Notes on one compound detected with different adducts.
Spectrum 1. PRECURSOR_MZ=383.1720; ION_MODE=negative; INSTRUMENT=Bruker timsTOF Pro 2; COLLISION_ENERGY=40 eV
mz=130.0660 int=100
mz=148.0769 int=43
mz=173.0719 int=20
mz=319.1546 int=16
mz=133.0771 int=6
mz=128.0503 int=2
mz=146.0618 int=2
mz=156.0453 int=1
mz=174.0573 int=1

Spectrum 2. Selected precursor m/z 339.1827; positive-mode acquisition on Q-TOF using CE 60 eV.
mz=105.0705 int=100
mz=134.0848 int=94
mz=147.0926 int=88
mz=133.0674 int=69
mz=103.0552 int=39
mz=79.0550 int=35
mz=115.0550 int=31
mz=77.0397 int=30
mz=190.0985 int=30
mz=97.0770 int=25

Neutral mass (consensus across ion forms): 338.1738 from 383.1720 as [M+HCOO]-; 338.1754 from 339.1827 as [M+H]+
1. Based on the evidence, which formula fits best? C19H22N4O2
2. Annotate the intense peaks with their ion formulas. from the [M+HCOO]- precursor, 319.1546 C19H19N4O-; 173.0719 C10H9N2O-; 148.0769 C9H10NO-; 133.0771 C8H9N2-; 130.0660 C9H8N-
3. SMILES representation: N(CCc1cnc(C2CC2)nc1)C(=O)NC1c2ccccc2CC1O
